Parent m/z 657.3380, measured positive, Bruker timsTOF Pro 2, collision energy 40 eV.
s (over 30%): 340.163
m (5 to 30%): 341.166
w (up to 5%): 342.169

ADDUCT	[2M+Na]+
FORMULA	C17H23N3O3
FRAGMENTS	340.163 C17H23N3NaO3+
